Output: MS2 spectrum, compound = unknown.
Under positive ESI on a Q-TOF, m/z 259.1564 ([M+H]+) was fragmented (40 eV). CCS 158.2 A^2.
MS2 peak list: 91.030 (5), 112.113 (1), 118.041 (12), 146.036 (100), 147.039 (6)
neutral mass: 258.1481
precursor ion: C14H19N4O+
fragments: 146.036 C7H4N3O+; 118.041 C6H4N3+
formula: C14H18N4O
rdbe: 8
groups: amide, pyrrolidine, pyrazole, pyrimidine
smiles: CCCC1CCN(C(=O)c2cc3ncccn3n2)C1
